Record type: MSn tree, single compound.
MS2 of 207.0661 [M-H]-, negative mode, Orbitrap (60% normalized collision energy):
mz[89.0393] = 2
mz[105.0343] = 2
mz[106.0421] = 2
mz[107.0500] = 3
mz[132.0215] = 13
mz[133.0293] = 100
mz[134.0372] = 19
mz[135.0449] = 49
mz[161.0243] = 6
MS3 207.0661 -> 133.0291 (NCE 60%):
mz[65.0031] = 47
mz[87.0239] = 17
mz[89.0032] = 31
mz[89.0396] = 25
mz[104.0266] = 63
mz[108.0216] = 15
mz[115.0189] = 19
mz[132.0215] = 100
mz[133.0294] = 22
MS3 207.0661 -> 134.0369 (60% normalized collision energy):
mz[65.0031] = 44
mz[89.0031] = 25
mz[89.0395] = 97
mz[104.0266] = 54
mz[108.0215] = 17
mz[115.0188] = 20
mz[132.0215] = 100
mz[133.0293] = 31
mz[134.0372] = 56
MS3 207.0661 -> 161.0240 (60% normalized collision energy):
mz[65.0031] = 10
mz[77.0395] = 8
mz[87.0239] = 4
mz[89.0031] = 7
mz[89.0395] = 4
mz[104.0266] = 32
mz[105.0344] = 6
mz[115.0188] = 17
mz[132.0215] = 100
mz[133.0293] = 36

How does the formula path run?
C11H11O4- -(C3H6O2)-> C8H5O2-
C11H11O4- -(C3H5O2)-> C8H6O2-
C11H11O4- -(C2H6O)-> C9H5O3-
FORMULA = C11H12O4
CLASS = Cinnamic acids and derivatives / Hydroxycinnamic acids and derivatives
NP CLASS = Shikimates and Phenylpropanoids; Phenylpropanoids (C6-C3); Cinnamic acids and derivatives
SMILES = CCOC(=O)C=Cc1ccc(O)c(O)c1
NAME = Ethyl caffeate
